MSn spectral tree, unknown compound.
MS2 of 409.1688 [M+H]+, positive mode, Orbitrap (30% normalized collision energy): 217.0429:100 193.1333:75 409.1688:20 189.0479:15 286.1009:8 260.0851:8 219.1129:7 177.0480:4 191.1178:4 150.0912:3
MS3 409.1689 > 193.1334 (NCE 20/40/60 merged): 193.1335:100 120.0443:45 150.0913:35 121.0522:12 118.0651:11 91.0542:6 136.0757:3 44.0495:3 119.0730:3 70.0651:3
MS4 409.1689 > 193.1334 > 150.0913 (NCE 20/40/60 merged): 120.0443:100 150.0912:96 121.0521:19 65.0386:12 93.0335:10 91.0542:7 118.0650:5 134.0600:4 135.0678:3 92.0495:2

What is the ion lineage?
C22H25N4O2S+ -(C11H8N2OS)-> C11H17N2O+ -(C2H5N)-> C9H12NO+
1. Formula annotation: C22H24N4O2S
2. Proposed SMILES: COc1ccccc1N1CCN(C(=O)Cc2csc(Nc3ccccc3)n2)CC1
